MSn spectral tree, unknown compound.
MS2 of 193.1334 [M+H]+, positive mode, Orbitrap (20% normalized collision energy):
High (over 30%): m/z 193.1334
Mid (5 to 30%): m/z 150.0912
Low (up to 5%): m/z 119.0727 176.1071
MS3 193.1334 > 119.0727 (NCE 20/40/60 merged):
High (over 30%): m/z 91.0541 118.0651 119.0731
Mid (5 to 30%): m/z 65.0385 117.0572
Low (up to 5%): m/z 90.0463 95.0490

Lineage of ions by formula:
C11H17N2O+ -(C3H8NO)-> C8H9N+
FORMULA	C11H16N2O
SMILES	COc1cccc(N2CCNCC2)c1
NAME	1-(3-Methoxyphenyl)piperazine
